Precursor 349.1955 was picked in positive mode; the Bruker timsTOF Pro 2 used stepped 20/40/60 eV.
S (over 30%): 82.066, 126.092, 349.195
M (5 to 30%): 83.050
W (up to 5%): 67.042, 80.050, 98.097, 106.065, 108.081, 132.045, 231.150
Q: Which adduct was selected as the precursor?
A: [M+H]+
Q: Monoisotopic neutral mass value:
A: 348.1871
Q: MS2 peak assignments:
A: 126.092 C7H12NO+; 83.050 C5H7O+; 82.066 C5H8N+
Q: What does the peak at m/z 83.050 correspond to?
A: C5H7O+
Q: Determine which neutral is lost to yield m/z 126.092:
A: C12H17NOS
Q: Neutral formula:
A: C19H28N2O2S
Q: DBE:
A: 7
Q: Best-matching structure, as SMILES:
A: O=C(CC1CCNCC1)Nc1cccc(CSC2CCOCC2)c1
Q: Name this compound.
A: N-{3-[(oxan-4-ylsulfanyl)methyl]phenyl}-2-(piperidin-4-yl)acetamide
